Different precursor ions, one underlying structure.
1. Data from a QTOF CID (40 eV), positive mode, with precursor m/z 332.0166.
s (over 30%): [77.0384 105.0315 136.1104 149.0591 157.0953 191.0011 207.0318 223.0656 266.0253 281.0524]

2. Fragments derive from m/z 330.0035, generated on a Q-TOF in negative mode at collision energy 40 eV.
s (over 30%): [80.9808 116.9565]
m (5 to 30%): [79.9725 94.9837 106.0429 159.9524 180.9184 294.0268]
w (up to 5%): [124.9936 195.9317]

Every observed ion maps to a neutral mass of 331.0093 from 332.0166 as [M+H]+; 331.0108 from 330.0035 as [M-H]-.
{"formula": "C13H14ClNO3S2", "fragments": "from the [M+H]+ precursor, 266.0253 C12H12NO2S2+; 105.0315 C7H5O+; 77.0384 C6H5+", "name": "5-chloro-N-[2-(2-methoxyphenyl)ethyl]thiophene-2-sulfonamide", "smiles": "COc1ccccc1CCNS(=O)(=O)c1ccc(Cl)s1"}
